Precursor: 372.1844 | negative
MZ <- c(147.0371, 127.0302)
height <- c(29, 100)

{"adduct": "[M-H]-", "formula": "C19H24FN5O2", "fragments": "147.0371 C8H4FN2-; 127.0302 C8H3N2-", "smiles": "CC(C)(C)NC(=O)N1CCC(NC(=O)c2cc3nccnc3cc2F)CC1", "instrument": "Bruker timsTOF Pro 2", "collision_energy": "60 eV", "ccs": "201.7"}
